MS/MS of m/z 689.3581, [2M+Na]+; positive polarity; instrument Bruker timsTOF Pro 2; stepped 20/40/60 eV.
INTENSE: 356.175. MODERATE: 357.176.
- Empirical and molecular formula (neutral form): C18H24FN3O2
- Unsaturation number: 8
